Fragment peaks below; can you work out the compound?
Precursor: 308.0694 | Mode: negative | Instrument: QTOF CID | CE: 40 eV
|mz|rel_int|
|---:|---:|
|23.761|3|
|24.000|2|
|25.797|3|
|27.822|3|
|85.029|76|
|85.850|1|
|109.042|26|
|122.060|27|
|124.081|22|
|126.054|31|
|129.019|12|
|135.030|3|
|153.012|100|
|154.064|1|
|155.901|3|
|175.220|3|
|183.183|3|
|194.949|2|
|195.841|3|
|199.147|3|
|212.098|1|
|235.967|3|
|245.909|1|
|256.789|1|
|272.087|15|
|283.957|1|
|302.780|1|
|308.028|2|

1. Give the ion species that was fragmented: [M-H]-
2. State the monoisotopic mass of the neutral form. 309.0768
3. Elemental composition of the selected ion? C15H15ClNO4-
4. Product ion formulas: 153.012 C8H6ClO-; 126.054 C6H8NO2-; 122.060 C7H8NO-; 85.029 C4H5O2-
5. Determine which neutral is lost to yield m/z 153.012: C7H9NO3
6. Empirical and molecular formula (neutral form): C15H16ClNO4
7. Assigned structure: OC(=O)C1CC1C(=O)N1CCOC(c2ccccc2Cl)C1
